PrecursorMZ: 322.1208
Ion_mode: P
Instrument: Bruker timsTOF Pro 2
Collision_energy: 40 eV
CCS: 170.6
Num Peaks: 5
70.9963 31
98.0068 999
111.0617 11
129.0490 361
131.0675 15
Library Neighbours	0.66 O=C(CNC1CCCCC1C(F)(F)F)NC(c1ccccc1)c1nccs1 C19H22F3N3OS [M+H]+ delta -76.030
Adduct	[M+H]+
Neutral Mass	321.1123
Formula	C13H18F3N3OS
Smiles	CN(Cc1cscn1)C(=O)NC(C1CCCC1)C(F)(F)F
Name	1-(1-cyclopentyl-2,2,2-trifluoroethyl)-3-methyl-3-[(1,3-thiazol-4-yl)methyl]urea
